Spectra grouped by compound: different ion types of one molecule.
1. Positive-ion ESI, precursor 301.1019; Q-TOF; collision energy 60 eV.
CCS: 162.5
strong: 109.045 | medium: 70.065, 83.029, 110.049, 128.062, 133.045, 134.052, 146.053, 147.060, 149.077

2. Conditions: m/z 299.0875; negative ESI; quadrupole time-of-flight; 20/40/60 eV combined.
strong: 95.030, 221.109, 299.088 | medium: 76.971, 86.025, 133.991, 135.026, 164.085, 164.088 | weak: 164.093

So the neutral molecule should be 300.0946 from 301.1019 as [M+H]+, 300.0948 from 299.0875 as [M-H]-.
FORMULA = C13H17FN2O3S
FRAGMENTS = from the [M+H]+ precursor, 146.053 C10H7F+, 134.052 C9H7F+, 133.045 C9H6F+, 109.045 C7H6F+, 70.065 C4H8N+
SMILES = CNS(=O)(=O)CC(=O)N1CCCC1c1cccc(F)c1
